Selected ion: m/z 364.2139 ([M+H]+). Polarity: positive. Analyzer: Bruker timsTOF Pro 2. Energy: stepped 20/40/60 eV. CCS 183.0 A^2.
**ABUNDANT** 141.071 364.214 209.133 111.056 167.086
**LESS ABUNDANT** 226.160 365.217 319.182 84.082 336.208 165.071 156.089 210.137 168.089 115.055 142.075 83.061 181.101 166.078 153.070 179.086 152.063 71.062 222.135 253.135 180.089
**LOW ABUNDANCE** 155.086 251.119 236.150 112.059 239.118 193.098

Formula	C21H25N5O
Name	2-(4-{2-methyl-2-[(naphthalen-1-yl)methyl]pyrrolidine-1-carbonyl}-1H-1,2,3-triazol-1-yl)ethan-1-amine
Smiles	CC1(Cc2cccc3ccccc23)CCCN1C(=O)c1cn(CCN)nn1
